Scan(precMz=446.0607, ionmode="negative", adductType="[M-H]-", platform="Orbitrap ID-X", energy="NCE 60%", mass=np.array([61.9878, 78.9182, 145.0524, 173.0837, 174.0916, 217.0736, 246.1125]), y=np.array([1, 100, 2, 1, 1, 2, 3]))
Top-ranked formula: C21H22BrNO5. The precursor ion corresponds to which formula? C21H21BrNO5-. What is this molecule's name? ethyl 4-(6-bromo-1,3-benzodioxol-5-yl)-2-ethyl-5-oxo-1,4,5,6,7,8-hexahydro-3-quinolinecarboxylate. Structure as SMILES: C1Oc2cc(Br)c(C3C4=C(CCCC4=O)NC(CC)=C3C(=O)OCC)cc2O1.
